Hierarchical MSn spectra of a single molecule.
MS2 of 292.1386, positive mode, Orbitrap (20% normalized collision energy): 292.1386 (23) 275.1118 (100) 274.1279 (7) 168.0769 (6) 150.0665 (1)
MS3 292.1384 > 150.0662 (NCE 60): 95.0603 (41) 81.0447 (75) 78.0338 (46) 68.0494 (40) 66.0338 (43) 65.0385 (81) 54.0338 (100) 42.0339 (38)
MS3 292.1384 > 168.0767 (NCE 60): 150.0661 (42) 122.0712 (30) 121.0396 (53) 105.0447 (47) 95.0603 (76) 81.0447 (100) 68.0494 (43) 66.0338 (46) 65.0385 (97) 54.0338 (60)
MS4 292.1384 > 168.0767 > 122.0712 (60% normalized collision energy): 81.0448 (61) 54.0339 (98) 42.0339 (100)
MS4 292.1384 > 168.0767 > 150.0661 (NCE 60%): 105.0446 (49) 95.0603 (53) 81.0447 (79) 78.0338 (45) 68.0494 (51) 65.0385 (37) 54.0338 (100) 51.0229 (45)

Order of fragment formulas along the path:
C11H17F3N5O+ -(C4H9F3N2)-> C7H8N3O+
Identify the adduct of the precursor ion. [M+H]+. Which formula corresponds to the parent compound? C11H16F3N5O. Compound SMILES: C(F)(F)(F)C(CCN)NC(=O)c1n[nH]c2c1CNCC2.
